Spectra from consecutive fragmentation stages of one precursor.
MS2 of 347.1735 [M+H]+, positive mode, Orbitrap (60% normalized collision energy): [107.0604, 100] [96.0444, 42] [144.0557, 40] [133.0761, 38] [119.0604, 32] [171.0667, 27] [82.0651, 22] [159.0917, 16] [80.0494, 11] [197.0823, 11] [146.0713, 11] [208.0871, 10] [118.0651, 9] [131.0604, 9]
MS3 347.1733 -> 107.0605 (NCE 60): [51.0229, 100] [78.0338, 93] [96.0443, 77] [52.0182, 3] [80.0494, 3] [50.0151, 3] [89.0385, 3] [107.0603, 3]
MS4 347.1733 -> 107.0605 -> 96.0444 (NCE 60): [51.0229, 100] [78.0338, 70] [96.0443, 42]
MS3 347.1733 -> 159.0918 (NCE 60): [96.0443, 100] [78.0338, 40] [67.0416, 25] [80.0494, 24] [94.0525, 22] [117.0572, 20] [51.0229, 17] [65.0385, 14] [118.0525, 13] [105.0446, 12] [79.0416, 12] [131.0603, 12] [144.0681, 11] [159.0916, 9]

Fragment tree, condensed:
C18H19N8+ -(C12H12N6)-> C6H7N2+
C18H19N8+ -(C8H8N6)-> C10H11N2+
{"formula": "C18H18N8", "smiles": "c1ccc(NCC2CCN(c3nc4ccccc4n4nnnc34)C2)nc1"}
